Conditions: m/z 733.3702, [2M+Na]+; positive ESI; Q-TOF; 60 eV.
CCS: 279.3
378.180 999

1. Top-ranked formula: C20H25N3O3
2. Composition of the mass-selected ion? C40H50N6NaO6+
3. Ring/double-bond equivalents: 10
